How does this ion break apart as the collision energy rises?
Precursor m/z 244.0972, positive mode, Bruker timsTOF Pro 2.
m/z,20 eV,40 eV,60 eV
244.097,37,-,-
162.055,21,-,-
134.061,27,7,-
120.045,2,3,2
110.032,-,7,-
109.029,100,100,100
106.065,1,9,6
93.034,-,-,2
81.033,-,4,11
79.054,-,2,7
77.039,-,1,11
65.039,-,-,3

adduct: [M+H]+
fragments: 162.055 C9H8NO2+; 134.061 C8H8NO+; 109.029 C6H5O2+; 81.033 C5H5O+; 77.039 C6H5+
formula: C14H13NO3
smiles: Cc1ccoc1C(=O)N1CCOc2ccccc21
name: 4-(3-methylfuran-2-carbonyl)-3,4-dihydro-2H-1,4-benzoxazine
